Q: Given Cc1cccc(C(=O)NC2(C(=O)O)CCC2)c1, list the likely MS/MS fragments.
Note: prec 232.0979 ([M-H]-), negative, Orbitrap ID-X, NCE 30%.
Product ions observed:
41.9981:4[CNO-] 91.0550:7[C7H7-] 96.0451:5[C5H6NO-] 133.0657:8 145.0530:7[C9H7NO-] 160.0764:100[C10H10NO-] 188.1077:9[C12H14NO-] 204.0665:12[C11H10NO3-] 232.0978:16[C13H14NO3-]
